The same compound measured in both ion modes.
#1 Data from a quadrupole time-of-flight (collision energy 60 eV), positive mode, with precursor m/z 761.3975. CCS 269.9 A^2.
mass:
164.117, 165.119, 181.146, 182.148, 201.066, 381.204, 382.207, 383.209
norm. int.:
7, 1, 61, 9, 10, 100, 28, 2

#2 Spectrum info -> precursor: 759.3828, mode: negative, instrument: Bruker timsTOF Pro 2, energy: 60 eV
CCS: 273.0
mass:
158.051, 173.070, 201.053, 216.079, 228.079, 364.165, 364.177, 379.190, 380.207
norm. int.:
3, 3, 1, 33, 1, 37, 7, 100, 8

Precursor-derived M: 380.1951 from 761.3975 as [2M+H]+, 380.1950 from 759.3828 as [2M-H]-.
{"formula": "C20H24N6O2", "fragments": "from the [2M-H]- precursor, 379.190 C20H23N6O2-; 364.177 C20H22N5O2-; 216.079 C11H10N3O2-", "smiles": "CCn1cnnc1C1CCCN(C(=O)c2cc(-c3ccc(OC)cc3)n[nH]2)C1", "name": "3-(4-ethyl-4H-1,2,4-triazol-3-yl)-1-[3-(4-methoxyphenyl)-1H-pyrazole-5-carbonyl]piperidine"}
